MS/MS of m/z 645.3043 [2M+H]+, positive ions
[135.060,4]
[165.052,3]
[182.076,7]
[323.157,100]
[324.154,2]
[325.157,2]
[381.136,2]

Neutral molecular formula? C17H20F2N2O2. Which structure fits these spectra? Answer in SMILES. c1(F)ccc(C2CC(O)CN2C(=O)NC2CC=CCC2)cc1F. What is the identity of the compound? N-(cyclohex-3-en-1-yl)-2-(3,4-difluorophenyl)-4-hydroxypyrrolidine-1-carboxamide. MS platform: Bruker timsTOF Pro 2. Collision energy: 20/40/60 eV combined. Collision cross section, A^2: 241.6.
